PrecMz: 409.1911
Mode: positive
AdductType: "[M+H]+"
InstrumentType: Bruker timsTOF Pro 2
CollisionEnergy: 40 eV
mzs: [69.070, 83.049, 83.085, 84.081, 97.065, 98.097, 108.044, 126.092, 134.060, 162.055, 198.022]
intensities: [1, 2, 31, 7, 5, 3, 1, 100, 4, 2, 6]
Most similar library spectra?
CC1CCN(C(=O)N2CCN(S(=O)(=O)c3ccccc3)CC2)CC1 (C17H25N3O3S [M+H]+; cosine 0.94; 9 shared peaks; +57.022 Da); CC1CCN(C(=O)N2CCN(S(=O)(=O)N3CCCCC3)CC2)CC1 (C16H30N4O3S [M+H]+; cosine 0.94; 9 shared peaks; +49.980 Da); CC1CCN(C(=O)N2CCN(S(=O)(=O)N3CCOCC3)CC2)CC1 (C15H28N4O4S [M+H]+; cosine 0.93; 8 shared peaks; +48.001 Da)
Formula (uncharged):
C19H28N4O4S
Report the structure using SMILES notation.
CC(=O)Nc1ccc(S(=O)(=O)N2CCN(C(=O)N3CCC(C)CC3)CC2)cc1
Library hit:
N-(4-{[4-(4-methylpiperidine-1-carbonyl)piperazin-1-yl]sulfonyl}phenyl)acetamide
